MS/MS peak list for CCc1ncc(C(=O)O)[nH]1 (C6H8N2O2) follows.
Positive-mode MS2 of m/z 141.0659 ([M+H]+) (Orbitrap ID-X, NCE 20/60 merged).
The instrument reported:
{41.0259=0.02;41.0384=0.03;42.0337=0.02;52.0180=0.06;68.0492=0.12;80.0491=0.09;86.0032=0.08;95.0601=0.10;141.0662=1.00}
